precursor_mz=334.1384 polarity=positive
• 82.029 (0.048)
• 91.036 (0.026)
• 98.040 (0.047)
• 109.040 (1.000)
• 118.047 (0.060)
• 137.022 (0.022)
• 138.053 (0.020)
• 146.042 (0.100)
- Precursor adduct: [M+H]+
- Formulas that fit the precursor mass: C12H23F3NO4P (-1.7 ppm), C14H18F3N3O3 (+3.3 ppm), C16H19N3O5 (-4.0 ppm), C15H24ClNO5 (-9.5 ppm); 52 CHNOPSFCl formulas within 10 ppm
- Elemental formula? C14H18F3N3O3
- Interpreted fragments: 118.047 C5H6F2N+; 109.040 C5H5N2O+; 82.029 C4H4NO+
- Precursor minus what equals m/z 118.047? C9H13FN2O3
- functional_groups: carboxylic acid; amide; pyrrolidine; pyrazole; trifluoromethyl
- Annotated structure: Cc1c(C(=O)N2CCC(C(=O)O)(C(F)(F)F)C2)cnn1C(C)C
- Which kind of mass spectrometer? Bruker timsTOF Pro 2
- Energy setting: 60 eV
- Collision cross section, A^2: 173.5
